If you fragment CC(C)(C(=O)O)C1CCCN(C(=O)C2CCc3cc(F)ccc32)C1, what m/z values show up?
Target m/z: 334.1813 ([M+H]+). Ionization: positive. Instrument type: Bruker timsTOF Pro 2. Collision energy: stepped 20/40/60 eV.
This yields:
109.0451 7 C7H6F+
115.0545 15 C9H7+
126.1281 8 C8H16N+
133.0452 8 C9H6F+
135.0611 100 C9H8F+
154.1233 44 C9H16NO+
172.1339 12 C9H18NO2+
288.1762 7 C18H23FNO+
334.1827 76 C19H25FNO3+
